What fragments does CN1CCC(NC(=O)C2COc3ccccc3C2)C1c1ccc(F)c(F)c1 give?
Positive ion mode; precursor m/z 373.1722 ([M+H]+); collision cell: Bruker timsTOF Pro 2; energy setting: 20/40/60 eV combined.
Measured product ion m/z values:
peak_list = [
    (373.1728, 100, "C21H23F2N2O2+"),
    (196.0940, 41, "C11H12F2N+"),
    (105.0703, 20, "C8H9+"),
    (133.0653, 17, "C9H9O+"),
    (170.0784, 6, "C9H10F2N+"),
    (153.0502, 6, "C9H7F2+"),
    (194.0782, 5, "C11H10F2N+"),
    (127.0357, 5, "C7H5F2+"),
    (182.0778, 4, "C10H10F2N+"),
    (165.0515, 4, "C10H7F2+"),
    (133.0453, 3, "C9H6F+"),
    (181.0701, 3, "C10H9F2N+"),
    (79.0544, 3, "C6H7+"),
    (77.0387, 2, "C6H5+")
]
Collision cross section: 184.6
